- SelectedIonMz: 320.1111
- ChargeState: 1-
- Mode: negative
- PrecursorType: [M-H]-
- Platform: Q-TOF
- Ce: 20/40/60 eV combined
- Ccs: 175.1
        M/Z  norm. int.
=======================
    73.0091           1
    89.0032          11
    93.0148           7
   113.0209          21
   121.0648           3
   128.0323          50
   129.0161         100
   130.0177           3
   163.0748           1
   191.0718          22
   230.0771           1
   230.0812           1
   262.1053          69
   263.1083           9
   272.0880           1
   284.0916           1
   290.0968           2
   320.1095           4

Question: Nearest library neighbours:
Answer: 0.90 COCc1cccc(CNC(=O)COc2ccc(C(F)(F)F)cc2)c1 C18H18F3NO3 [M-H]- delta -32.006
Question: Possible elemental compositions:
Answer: C9H19ClF3N5O2 (+1.4 ppm), C17H17F2NO3 (+2.3 ppm), C15H19F4NS (+2.9 ppm); 47 CHNOPSFCl formulas within 10 ppm
Question: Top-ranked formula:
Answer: C17H17F2NO3
Question: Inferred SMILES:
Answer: COCc1cccc(CNC(=O)COc2cc(F)cc(F)c2)c1
